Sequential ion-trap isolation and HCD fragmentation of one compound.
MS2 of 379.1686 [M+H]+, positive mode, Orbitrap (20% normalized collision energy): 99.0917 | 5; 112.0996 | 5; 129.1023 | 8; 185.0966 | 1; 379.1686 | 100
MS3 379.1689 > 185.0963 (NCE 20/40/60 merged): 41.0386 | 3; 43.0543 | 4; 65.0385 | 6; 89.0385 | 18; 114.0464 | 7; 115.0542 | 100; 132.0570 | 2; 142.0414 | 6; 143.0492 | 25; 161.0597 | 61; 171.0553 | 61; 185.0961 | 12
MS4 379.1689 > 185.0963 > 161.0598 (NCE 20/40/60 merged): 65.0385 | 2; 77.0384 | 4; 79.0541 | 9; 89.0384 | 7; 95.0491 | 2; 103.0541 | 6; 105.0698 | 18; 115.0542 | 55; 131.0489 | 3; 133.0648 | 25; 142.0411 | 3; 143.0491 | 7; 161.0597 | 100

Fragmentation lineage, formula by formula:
C19H27N2O4S+ -(C6H14N2O3S)-> C13H13O+
Formula	C19H26N2O4S
Smiles	CCCOc1ccc2cc(S(=O)(=O)N3CCN(CCO)CC3)ccc2c1
